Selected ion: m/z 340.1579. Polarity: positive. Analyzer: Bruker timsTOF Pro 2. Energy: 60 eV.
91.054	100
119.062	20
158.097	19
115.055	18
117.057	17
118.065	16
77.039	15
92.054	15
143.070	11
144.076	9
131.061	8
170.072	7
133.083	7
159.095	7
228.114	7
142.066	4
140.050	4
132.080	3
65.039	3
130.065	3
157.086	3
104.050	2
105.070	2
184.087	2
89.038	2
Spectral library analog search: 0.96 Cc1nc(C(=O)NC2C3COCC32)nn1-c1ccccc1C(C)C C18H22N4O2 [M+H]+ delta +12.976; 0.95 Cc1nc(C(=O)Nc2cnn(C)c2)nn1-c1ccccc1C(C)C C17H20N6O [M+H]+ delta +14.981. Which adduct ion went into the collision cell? [M+H]+. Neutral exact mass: 339.1495. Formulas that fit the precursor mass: C18H18FN5O (+3.2 ppm), C14H23F2NO6 (+3.8 ppm), C15H24F3NO2S (+7.8 ppm), C14H29NO4S2 (-9.4 ppm); 40 CHNOPSFCl formulas within 10 ppm. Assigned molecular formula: C18H18FN5O. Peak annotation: 228.114 C13H14N3O+, 170.072 C10H8N3+, 91.054 C7H7+, 77.039 C6H5+. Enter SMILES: Cc1nc(C(=O)Nc2ccc(F)nc2)nn1-c1ccccc1C(C)C.
